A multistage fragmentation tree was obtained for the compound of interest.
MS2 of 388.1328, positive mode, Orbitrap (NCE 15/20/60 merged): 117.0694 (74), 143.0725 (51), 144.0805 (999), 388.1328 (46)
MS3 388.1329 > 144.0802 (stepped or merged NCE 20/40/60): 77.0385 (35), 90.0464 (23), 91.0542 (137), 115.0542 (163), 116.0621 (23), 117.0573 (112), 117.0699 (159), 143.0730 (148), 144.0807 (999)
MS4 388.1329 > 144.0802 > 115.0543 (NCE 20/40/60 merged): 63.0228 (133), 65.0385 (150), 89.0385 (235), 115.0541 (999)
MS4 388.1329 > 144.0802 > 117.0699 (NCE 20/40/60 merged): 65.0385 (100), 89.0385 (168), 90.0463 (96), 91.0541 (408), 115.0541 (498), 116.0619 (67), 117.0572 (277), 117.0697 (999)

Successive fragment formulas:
C19H22N3O4S+ -(C9H12N2O4S)-> C10H10N+ -(CH3N)-> C9H7+
C19H22N3O4S+ -(C9H12N2O4S)-> C10H10N+ -(CHN)-> C9H9+
By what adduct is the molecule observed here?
[M+H]+
Anyone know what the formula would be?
C19H21N3O4S
Enter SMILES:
COc1ccc(S(=O)(=O)NCCc2c[nH]c3ccccc23)cc1NC(C)=O
